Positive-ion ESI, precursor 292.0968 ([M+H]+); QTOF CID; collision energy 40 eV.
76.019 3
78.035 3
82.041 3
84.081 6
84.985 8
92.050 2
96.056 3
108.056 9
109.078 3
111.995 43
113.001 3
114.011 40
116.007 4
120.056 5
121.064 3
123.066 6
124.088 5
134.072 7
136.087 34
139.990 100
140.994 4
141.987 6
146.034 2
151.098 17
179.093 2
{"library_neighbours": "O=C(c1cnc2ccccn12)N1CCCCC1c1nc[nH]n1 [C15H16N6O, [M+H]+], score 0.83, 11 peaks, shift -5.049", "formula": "C13H14ClN5O", "precursor_ion": "C13H15ClN5O+", "diagnostic_ions": "84.081 = tetrahydropyridinium (piperidine type)", "groups": "amide, pyridine, piperidine, aryl chloride", "smiles": "O=C(c1ccncc1Cl)N1CCCCC1c1nc[nH]n1", "name": "3-chloro-4-[2-(1H-1,2,4-triazol-3-yl)piperidine-1-carbonyl]pyridine"}
